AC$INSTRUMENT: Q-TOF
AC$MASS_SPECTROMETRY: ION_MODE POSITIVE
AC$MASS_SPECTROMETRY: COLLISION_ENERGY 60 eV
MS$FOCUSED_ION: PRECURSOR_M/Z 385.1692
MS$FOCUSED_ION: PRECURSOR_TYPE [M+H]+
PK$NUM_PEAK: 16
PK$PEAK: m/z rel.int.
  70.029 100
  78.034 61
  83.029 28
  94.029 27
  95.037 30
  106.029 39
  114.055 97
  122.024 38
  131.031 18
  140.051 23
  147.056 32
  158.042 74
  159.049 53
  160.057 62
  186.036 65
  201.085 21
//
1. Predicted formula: C17H22F2N4O4
2. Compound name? 4-{4-[2-(2,2-difluoroethoxy)pyridine-4-carbonyl]piperazine-1-carbonyl}morpholine
3. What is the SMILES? O=C(c1ccnc(OCC(F)F)c1)N1CCN(C(=O)N2CCOCC2)CC1
